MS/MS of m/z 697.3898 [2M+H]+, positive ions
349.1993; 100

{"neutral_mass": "348.1910", "formula": "C16H24N6O3", "fragments": "349.1993 C16H25N6O3+", "smiles": "CCn1nc(C)c(CNC(=O)c2coc(CN3CCC(OC)C3)n2)n1", "instrument": "Bruker timsTOF Pro 2", "collision_energy": "20 eV", "ccs": "249.6"}
